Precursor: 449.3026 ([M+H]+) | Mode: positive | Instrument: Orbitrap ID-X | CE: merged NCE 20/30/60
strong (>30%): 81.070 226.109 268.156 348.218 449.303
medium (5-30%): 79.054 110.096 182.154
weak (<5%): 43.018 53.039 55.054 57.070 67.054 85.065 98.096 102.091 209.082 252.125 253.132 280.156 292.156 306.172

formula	C26H36N6O
smiles	CC(C)c1c2cc(-c3ccnc(NC4CCC(NC5CCOCC5)CC4)n3)ccc2nn1C
